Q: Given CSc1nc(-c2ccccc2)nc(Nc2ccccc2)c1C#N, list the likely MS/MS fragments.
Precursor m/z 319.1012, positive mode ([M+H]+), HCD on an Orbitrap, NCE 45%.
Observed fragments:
273.1137 100 C17H13N4+
285.1137 84
168.0554 45
180.9840 43
319.0999 39 C18H15N4S+
303.0696 38 C17H11N4S+
286.1219 25
216.0587 24 C11H10N3S+
258.1026 22
302.0747 18 C18H12N3S+
104.0491 17
257.0948 17
150.0369 15
183.0785 13
143.0599 13
